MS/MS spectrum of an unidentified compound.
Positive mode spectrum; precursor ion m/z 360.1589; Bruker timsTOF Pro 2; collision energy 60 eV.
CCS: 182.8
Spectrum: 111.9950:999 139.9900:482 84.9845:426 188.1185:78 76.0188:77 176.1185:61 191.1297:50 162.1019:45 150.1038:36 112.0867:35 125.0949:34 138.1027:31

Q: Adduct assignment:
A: [M+H]+
Q: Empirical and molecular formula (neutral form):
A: C18H22ClN5O
Q: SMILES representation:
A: C1C(c2nc(C(C)C)n[nH]2)C(C2CC2)CN1C(=O)c1ccncc1Cl
